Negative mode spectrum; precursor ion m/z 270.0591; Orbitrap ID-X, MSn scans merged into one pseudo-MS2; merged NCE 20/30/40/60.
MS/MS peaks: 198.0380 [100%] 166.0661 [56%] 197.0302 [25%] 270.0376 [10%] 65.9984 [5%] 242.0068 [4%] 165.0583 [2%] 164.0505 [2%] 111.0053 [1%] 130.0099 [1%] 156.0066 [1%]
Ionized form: [M-H]-. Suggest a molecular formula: C15H13NO2S. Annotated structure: O=C(O)CCN1c2ccccc2Sc2ccccc21.
